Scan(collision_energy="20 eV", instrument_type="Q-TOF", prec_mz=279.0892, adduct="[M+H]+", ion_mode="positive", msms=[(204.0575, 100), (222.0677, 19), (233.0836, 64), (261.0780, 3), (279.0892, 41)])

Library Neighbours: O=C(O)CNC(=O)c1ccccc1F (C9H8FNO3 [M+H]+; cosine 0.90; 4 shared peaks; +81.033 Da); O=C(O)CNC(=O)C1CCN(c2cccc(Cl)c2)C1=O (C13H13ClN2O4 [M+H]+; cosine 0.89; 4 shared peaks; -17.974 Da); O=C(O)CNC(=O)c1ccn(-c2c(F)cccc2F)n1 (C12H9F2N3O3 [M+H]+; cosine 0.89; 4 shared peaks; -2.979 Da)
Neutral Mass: 278.0815
Candidate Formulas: C12H11FN4O3 (+1.5 ppm), C13H20Cl2O2 (-7.6 ppm), C6H16ClFN4O5 (+9.3 ppm); 38 CHNOPSFCl formulas within 10 ppm
Formula: C12H11FN4O3
Fragments: 261.0780 C12H10FN4O2+; 233.0836 C11H10FN4O+; 204.0575 C10H7FN3O+
Rdbe: 9
Smiles: Cc1nc(C(=O)NCC(=O)O)nn1-c1ccc(F)cc1
Name: 2-{[1-(4-fluorophenyl)-5-methyl-1H-1,2,4-triazol-3-yl]formamido}acetic acid
